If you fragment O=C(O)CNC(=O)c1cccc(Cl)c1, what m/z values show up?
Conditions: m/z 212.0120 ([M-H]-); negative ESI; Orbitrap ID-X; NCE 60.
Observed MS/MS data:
120.0451:142 75.0235:999 41.9981:638
